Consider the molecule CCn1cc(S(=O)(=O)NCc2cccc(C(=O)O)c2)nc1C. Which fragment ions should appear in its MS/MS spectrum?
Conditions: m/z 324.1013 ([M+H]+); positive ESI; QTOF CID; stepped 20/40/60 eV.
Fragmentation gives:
77.039 15
79.055 7
89.039 4
91.055 4
107.050 9
110.084 2
134.060 7
135.044 100
173.038 4
244.120 2
245.129 4
306.091 28
324.102 46
CCS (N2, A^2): 168.1
